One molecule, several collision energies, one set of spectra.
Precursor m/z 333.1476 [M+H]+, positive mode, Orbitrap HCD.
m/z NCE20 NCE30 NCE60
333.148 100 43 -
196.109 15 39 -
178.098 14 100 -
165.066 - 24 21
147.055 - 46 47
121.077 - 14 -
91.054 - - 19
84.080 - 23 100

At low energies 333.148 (C17H22ClN4O+) dominates the spectrum; 84.080 (C5H10N+) does so at high energies.
Exercise: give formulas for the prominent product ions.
178.098 C9H12N3O+; 147.055 C8H7N2O+; 121.077 C7H9N2+; 91.054 C7H7+; 84.080 C5H10N+
Formula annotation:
C17H21ClN4O
Connectivity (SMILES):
CN1CCCC1c1cc(C(=O)NCCc2ccc(Cl)cc2)n[nH]1
